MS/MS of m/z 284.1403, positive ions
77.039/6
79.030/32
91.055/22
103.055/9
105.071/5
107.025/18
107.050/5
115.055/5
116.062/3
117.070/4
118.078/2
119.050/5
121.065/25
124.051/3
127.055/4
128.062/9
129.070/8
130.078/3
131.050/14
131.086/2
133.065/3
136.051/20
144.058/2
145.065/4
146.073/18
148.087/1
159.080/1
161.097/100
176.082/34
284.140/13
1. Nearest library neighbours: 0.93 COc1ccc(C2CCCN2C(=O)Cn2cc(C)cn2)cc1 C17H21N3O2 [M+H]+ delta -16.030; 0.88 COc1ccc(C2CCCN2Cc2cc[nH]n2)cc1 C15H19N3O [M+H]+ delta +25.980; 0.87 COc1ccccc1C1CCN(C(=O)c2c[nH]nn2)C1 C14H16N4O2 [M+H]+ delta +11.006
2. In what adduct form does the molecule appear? [M+H]+
3. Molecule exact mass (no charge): 283.1321
4. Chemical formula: C16H17N3O2
5. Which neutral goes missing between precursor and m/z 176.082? C7H8O
6. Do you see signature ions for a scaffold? 91.055 = benzyl/tropylium
7. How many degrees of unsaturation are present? 10
8. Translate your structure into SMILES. n1ccnc(C(=O)N2CCC(c3ccc(OC)cc3)C2)c1
9. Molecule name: 2-[3-(4-methoxyphenyl)pyrrolidine-1-carbonyl]pyrazine
10. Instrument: Bruker timsTOF Pro 2
11. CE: stepped 20/40/60 eV
12. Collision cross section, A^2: 168.2
